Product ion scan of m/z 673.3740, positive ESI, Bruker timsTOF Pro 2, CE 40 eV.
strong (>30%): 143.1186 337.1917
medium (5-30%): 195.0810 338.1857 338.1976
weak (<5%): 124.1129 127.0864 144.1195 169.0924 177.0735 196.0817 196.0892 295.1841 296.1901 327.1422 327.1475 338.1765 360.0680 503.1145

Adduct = [2M+H]+
Formula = C21H24N2O2
Precursor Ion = C42H49N4O4+
Smiles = CC(=O)N1CCCN(C(=O)C2CC2c2ccc3ccccc3c2)CC1
